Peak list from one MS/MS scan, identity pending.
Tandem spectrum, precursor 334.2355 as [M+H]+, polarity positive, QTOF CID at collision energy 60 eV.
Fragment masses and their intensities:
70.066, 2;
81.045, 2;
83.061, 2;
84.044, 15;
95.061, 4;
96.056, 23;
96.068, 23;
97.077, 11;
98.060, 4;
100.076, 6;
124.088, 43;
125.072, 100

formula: C16H27N7O
rdbe: 7
groups: secondary amine, tertiary amine, morpholine, imidazole
smiles: CCn1nc(C)c(CNCC2OCCN(C)C2c2cncn2C)n1
